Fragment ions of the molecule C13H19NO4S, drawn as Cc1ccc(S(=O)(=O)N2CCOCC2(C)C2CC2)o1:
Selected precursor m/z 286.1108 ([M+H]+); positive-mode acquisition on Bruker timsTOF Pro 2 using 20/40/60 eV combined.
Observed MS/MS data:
m/z 97.0289 intensiteit 0.55, m/z 110.0965 intensiteit 0.29, m/z 140.1073 intensiteit 0.23, m/z 141.1151 intensiteit 0.44, m/z 144.9959 intensiteit 1.00, m/z 188.0382 intensiteit 0.39,
m/z 216.0327 intensiteit 0.41, m/z 286.1115 intensiteit 0.26
